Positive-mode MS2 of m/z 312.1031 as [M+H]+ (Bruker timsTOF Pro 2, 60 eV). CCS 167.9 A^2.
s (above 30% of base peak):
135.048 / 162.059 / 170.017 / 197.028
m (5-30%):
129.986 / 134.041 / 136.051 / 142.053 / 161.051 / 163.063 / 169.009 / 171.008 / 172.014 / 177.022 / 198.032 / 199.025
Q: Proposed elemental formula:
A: C13H15ClFN5O
Q: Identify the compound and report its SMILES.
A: COC1CC(c2nncn2C)N(c2ncc(Cl)cc2F)C1
Q: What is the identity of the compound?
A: 5-chloro-3-fluoro-2-[(2S,4R)-4-methoxy-2-(4-methyl-4H-1,2,4-triazol-3-yl)pyrrolidin-1-yl]pyridine
